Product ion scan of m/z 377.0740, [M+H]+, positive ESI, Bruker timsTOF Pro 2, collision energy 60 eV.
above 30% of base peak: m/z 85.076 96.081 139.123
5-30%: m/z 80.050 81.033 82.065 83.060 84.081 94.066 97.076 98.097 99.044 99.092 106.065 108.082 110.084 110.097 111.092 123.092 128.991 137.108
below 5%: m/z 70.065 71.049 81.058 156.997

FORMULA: C15H18ClFN2O4S
SMILES: N1(C(C(=O)O)C2CC2)CCN(S(=O)(=O)c2ccc(F)c(Cl)c2)CC1
